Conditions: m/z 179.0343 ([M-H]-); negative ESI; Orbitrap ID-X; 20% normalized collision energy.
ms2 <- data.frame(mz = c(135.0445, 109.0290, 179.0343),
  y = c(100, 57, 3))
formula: C9H8O4
smiles: O=C(O)C1COc2ccccc2O1
